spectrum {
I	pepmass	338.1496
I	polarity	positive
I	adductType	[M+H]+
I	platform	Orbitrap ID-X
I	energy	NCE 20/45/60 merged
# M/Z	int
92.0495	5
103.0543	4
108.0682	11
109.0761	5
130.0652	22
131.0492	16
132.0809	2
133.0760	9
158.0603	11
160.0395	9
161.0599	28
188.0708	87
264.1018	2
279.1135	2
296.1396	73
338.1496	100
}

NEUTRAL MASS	337.1426
FRAGMENTS	296.1396 C17H18N3O2+, 188.0708 C11H10NO2+, 161.0599 C10H9O2+
FORMULA	C19H19N3O3
RDBE	12
CLASS	Benzodiazepines
GROUPS	amide; aniline nitrogen; benzene ring
SMILES	CC(=O)N1N=C(c2ccc(N)cc2)c2cc3c(cc2CC1C)OCO3
NAME	Talampanel
